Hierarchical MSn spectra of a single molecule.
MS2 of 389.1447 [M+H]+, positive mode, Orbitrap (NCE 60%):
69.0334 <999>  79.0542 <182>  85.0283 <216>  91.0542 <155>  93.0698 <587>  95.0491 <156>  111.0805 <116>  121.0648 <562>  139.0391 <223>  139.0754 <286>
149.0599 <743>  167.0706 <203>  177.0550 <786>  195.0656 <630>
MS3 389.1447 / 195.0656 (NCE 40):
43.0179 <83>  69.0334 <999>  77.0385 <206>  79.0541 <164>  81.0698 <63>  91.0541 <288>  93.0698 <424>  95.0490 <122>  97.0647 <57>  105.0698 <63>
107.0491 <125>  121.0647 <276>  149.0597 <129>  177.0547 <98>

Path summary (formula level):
C17H25O10+, minus C7H14O6 gives C10H11O4+
Q: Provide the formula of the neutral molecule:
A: C17H24O10
Q: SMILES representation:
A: COC(=O)C1=COC(OC2OC(CO)C(O)C(O)C2O)C2C(C)CC(=O)C12
Q: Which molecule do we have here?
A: Verbenalin
